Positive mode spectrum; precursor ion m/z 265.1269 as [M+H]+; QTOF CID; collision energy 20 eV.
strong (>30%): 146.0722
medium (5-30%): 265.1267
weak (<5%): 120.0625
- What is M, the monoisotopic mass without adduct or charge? 264.1187
- What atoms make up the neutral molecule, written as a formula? C13H14F2N4
- Product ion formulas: 146.0722 C8H8N3+; 120.0625 C5H8F2N+
- Which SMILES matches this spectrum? FC1(F)CC1CNCc1nncn1-c1ccccc1
